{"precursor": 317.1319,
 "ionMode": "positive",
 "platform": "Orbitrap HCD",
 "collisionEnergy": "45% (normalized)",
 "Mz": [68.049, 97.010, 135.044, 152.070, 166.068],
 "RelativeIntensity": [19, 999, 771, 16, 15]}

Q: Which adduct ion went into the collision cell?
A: [M+H]+
Q: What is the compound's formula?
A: C17H20N2O2S
Q: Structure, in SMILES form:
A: COc1ccc(C(=O)NC2CCN(Cc3ccsc3)C2)cc1
